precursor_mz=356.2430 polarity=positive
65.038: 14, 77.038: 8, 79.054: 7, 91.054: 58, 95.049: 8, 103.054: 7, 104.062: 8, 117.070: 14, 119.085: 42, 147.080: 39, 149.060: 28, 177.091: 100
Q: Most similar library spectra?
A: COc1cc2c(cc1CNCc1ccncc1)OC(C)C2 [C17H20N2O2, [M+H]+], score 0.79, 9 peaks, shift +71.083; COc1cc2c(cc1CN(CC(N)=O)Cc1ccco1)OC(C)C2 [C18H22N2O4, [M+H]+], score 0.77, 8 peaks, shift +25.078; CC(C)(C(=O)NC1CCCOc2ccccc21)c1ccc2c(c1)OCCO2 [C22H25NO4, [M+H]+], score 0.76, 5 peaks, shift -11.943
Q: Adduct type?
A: [M+NH4]+
Q: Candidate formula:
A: C19H30O5
Q: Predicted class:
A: Organoheterocyclic compounds / Benzodioxoles
Q: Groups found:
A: benzene ring
Q: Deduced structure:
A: CCCCOCCOCCOCc1cc2c(cc1CCC)OCO2
Q: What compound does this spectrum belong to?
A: Piperonyl butoxide
Q: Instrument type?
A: Orbitrap ID-X, MSn scans merged into one pseudo-MS2
Q: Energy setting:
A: NCE 15/20/40/60 merged
